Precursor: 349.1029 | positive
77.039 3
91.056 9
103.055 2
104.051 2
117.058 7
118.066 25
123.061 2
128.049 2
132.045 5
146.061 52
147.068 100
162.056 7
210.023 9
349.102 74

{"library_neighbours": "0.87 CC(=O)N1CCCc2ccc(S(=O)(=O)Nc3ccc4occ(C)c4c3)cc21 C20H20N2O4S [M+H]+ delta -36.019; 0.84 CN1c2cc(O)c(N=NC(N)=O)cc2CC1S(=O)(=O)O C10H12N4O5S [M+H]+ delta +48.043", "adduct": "[M+H]+", "formula": "C17H17FN2O3S", "name": "N-[2-(4-fluorophenyl)ethyl]-1-methyl-2-oxo-2,3-dihydro-1H-indole-5-sulfonamide", "smiles": "CN1C(=O)Cc2cc(S(=O)(=O)NCCc3ccc(F)cc3)ccc21", "instrument": "Bruker timsTOF Pro 2", "collision_energy": "20/40/60 eV combined", "ccs": "174.9"}
